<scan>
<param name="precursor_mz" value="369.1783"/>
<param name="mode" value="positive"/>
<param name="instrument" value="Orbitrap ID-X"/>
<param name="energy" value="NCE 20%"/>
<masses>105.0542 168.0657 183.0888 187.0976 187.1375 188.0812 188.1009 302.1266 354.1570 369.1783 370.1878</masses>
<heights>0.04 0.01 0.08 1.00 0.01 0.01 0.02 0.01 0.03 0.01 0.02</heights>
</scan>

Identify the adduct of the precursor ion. [M]+
Which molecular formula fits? C19H23N5O3
Ring/double-bond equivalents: 11
Compound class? Diazanaphthalenes / Benzodiazines
What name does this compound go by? trimetrexate
Structure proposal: COc1cc(NCc2ccc3nc(N)nc(N)c3c2C)cc(OC)c1OC
